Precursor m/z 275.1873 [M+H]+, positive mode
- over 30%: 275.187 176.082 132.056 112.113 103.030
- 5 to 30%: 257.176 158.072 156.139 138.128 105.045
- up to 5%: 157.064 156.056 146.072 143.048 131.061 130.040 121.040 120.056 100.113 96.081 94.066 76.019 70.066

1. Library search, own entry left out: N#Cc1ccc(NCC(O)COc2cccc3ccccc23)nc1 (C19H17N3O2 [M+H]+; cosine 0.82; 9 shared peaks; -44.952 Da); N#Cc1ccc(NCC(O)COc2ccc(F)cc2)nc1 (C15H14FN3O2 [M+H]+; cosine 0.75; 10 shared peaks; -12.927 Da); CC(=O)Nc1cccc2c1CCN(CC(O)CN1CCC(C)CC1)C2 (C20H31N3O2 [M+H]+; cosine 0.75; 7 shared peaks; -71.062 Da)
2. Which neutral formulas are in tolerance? C15H22N4O (+2.4 ppm), C15H30S2 (+4.1 ppm), C8H19FN10 (+8.0 ppm); 9 CHNOPSFCl formulas within 10 ppm
3. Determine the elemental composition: C15H22N4O
4. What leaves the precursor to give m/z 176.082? C6H13N
5. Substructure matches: alcohol; tertiary amine; nitrile; pyridine; piperidine
6. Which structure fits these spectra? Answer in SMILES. CC1CCN(CC(O)CNc2cc(C#N)ccn2)CC1
7. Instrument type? Bruker timsTOF Pro 2
8. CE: 20/40/60 eV combined
9. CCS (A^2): 170.7
